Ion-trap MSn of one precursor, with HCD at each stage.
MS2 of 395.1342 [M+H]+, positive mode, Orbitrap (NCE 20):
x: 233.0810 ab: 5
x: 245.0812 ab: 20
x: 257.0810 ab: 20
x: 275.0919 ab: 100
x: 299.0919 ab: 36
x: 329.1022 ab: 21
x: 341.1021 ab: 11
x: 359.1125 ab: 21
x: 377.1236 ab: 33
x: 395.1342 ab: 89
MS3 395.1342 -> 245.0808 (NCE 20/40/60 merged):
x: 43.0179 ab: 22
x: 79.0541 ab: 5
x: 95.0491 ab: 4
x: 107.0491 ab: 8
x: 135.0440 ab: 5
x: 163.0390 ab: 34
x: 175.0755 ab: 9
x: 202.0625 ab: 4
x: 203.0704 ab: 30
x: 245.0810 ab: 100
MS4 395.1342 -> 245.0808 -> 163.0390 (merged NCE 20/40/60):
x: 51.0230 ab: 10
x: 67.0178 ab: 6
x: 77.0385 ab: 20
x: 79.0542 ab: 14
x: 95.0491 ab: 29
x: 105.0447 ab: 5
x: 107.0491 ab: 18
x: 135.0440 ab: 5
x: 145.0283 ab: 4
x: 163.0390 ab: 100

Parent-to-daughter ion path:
C19H23O9+ -(C5H10O5)-> C14H13O4+
formula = C19H22O9
np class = Polyketides / Chromanes / Chromones
smiles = CC(=O)Cc1cc(=O)c2c(C)cc(O)c(C3OC(CO)C(O)C(O)C3O)c2o1
name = Aloeresin B
reported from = Aloe vera, Aloe ferox, Aloe arborescens, Aloe africana, among others
